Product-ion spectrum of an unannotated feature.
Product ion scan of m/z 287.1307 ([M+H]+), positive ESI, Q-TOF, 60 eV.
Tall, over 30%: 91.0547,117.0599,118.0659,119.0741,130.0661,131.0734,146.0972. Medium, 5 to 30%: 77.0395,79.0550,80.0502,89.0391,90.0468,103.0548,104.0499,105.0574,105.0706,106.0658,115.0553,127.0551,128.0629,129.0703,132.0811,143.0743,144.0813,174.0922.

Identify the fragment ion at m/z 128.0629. C5H7FN3+. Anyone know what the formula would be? C15H15FN4O. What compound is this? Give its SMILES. O=C1CCCN1c1cccc(CNc2cc(F)ncn2)c1.
